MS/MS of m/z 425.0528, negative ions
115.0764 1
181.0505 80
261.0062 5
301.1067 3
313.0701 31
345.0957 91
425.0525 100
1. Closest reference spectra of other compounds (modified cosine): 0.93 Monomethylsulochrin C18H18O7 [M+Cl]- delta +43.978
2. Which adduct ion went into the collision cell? [M-H]-
3. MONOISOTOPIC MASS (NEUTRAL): 426.0621
4. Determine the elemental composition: C18H18O10S
5. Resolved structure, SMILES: COC(=O)c1cc(OS(=O)(=O)O)cc(OC)c1C(=O)c1c(O)cc(C)cc1OC
6. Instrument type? Orbitrap ID-X
7. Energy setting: NCE 20%
